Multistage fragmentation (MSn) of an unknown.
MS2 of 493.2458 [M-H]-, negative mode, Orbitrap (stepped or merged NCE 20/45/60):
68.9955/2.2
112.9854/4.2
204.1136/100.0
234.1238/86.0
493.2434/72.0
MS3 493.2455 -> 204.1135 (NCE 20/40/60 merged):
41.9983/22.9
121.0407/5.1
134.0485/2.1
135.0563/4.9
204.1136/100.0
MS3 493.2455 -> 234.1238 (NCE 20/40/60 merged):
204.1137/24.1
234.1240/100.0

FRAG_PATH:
C27H33N4O5- -(C16H19NO4)-> C11H14N3O-
C27H33N4O5- -(C15H17NO3)-> C12H16N3O2-
Formula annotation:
C27H34N4O5
Annotation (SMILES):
C1CC1CN(Cc1nc2c(c(=O)[nH]1)COCC2)C(=O)CN1CCC(C(=O)c2ccc(OC)cc2)CC1
Identified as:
NVP-TNKS656
